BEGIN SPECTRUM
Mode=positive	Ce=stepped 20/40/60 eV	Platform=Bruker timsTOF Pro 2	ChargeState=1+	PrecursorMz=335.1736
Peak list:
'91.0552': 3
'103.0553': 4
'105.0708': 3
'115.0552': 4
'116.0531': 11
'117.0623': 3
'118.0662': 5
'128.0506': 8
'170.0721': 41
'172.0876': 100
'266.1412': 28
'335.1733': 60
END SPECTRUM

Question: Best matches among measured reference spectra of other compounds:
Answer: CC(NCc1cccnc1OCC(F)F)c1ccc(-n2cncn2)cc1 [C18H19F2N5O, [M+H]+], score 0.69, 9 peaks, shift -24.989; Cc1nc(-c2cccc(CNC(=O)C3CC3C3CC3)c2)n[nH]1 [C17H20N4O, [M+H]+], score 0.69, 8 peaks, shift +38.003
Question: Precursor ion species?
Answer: [M+H]+
Question: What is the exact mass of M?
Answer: 334.1654
Question: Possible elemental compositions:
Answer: C17H18N8 (+2.6 ppm), C11H25F3N4O2S (+3.9 ppm), C14H24F2N4OS (+7.3 ppm), C16H30O3S2 (+8.0 ppm), C15H28Cl2N4 (-8.3 ppm); 38 CHNOPSFCl formulas within 10 ppm
Question: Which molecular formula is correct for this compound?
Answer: C17H18N8
Question: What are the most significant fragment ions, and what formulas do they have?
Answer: 266.1412 C15H16N5+, 172.0876 C10H10N3+, 170.0721 C10H8N3+
Question: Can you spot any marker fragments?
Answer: 91.0552 = benzyl/tropylium
Question: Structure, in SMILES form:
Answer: Cc1nc2ncnn2c(NCc2ccccc2Cn2cncn2)c1C
